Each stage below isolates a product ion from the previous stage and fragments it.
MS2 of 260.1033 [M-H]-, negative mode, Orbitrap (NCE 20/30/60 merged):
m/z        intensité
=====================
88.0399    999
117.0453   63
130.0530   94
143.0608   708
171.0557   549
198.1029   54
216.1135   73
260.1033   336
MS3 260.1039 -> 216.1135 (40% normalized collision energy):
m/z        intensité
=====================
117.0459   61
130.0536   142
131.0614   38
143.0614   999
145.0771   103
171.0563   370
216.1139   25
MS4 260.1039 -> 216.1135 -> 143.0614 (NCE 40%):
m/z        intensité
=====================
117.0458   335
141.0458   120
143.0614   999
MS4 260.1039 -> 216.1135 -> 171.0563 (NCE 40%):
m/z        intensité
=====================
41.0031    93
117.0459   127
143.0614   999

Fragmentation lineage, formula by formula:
C13H14N3O3- -(CO2)-> C12H14N3O- -(C3H7NO)-> C9H7N2-
C13H14N3O3- -(CO2)-> C12H14N3O- -(C2H7N)-> C10H7N2O-
Q: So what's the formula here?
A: C13H15N3O3
Q: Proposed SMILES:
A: CC(NC(=O)CCc1nc2ccccc2[nH]1)C(=O)O
